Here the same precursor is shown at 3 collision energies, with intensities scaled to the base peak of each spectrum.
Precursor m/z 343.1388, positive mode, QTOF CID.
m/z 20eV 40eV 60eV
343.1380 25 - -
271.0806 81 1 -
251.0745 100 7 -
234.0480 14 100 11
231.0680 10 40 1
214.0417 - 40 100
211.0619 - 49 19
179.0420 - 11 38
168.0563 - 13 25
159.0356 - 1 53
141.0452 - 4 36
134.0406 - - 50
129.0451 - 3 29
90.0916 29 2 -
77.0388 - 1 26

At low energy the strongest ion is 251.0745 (C8H10F3N4O2+), but at high energy 214.0417 (C11H5FN3O+) outgrows it.
Precursor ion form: [M+H]+. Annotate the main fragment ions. 271.0806 C11H10F3N4O+; 251.0745 C8H10F3N4O2+; 234.0480 C8H7F3N3O2+; 231.0680 C11H8FN4O+; 214.0417 C11H5FN3O+; 141.0452 C9H5N2+; 90.0916 C4H12NO+; 77.0388 C6H5+. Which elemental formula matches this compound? C15H17F3N4O2. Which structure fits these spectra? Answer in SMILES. CC(C)(CO)NC(=O)Nc1cnn(-c2ccccc2)c1C(F)(F)F.
